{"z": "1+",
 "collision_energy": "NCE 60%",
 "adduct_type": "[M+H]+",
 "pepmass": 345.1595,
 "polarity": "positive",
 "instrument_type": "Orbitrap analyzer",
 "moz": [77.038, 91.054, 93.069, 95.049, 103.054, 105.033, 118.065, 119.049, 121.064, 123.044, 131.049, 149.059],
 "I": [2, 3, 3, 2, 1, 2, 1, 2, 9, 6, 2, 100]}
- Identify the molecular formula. C19H21FN2O3
- Structure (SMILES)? Fc1ccc(OCC2CCN(Cc3ccc4c(c3)OCCO4)C2)nc1
